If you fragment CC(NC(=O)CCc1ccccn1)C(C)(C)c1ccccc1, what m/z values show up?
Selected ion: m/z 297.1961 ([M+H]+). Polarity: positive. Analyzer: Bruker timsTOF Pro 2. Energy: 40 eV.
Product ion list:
# +, <5%
78.0345 [C5H4N+]
# ++, 5-30%
91.0547 [C7H7+],105.0704 [C8H9+]
# +++, >30%
106.0655 [C7H8N+],134.0606 [C8H8NO+]
CCS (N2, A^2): 172.7
